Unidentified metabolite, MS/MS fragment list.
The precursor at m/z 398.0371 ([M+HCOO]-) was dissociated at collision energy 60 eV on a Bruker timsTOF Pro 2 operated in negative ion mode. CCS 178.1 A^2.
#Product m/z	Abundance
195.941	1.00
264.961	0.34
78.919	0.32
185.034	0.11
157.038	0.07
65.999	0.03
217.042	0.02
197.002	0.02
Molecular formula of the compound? C14H16BrN3O3
Which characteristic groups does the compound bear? amide; alcohol; aniline nitrogen; benzene ring; piperidine; aryl bromide
Connectivity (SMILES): NC(=O)CC1(O)CCCN(c2noc3ccc(Br)cc23)C1
